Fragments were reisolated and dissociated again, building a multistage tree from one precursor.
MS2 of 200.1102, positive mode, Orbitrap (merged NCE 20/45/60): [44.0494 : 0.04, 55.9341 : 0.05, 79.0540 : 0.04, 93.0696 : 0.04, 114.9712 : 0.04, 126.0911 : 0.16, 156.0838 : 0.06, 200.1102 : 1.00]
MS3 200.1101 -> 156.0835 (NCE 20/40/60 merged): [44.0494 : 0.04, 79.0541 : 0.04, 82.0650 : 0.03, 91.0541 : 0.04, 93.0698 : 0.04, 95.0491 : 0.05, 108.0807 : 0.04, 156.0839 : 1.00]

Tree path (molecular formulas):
C10H18NOS+ -(C2H4O)-> C8H14NS+
Adduct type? [M+H]+. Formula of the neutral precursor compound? C10H17NOS. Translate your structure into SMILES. CC1OC2(CS1)CN1CCC2CC1. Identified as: Cevimeline.
